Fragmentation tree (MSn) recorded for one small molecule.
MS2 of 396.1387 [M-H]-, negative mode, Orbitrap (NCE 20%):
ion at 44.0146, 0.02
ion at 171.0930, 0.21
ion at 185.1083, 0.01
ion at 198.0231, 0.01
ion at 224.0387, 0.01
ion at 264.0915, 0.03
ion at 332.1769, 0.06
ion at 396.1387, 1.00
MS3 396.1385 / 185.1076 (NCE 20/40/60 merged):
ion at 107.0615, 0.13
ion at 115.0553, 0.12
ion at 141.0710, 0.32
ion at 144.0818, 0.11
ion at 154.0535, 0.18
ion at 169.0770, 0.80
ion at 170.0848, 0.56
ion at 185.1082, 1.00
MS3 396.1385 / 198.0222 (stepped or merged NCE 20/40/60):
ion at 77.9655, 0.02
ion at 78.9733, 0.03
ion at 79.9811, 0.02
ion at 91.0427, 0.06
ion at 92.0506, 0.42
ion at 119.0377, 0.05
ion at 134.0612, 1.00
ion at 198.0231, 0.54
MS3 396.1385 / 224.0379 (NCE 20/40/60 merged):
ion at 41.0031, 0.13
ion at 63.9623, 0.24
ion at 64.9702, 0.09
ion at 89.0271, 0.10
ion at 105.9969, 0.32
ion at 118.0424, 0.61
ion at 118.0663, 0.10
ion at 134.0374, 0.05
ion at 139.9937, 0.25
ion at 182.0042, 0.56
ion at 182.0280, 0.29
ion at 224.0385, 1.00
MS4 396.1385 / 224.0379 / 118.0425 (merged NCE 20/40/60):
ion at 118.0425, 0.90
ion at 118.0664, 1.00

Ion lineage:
C21H22N3O3S-, minus C9H9NO3S gives C12H13N2-
C21H22N3O3S-, minus C13H14N2 gives C8H8NO3S-
C21H22N3O3S-, minus C11H12N2 gives C10H10NO3S-, minus C2H4NO2S gives C8H6O-
Formula: C21H23N3O3S
Smiles: C(Cn1nc(C)c(-c2ccccc2)c1C)NS(=O)(=O)c1ccc(C(C)=O)cc1
